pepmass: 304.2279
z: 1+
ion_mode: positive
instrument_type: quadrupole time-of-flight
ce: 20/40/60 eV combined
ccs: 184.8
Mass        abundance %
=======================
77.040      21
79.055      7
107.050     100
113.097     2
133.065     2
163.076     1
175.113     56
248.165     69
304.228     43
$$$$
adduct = [M+H]+
neutral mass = 303.2198
precursor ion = C19H30NO2+
fragments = 248.165 C15H22NO2+; 175.113 C12H15O+; 107.050 C7H7O+; 79.055 C6H7+; 77.040 C6H5+
diagnostic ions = 77.040 = phenyl
formula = C19H29NO2
rdbe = 6
groups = secondary amine, benzene ring
smiles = CC1(C)CC(NCc2cccc(OC3CCCC3)c2)CCO1
name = N-{[3-(cyclopentyloxy)phenyl]methyl}-2,2-dimethyloxan-4-amine
